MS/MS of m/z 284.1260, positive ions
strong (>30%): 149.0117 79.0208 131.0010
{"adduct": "[M+Na]+", "candidate_formulas": "C15H19NO3 (+1.1 ppm), C12H20FNO4 (-3.3 ppm), C10H20ClN5O (+4.4 ppm); 5 CHNOPSFCl formulas within 5 ppm", "formula": "C15H19NO3", "name": "1-(2,3-DIMETHYLBENZOYL)PIPERIDINE-2-CARBOXYLIC ACID", "smiles": "Cc1cccc(C(=O)N2CCCCC2C(=O)O)c1C", "instrument": "Orbitrap ID-X", "collision_energy": "NCE 30"}
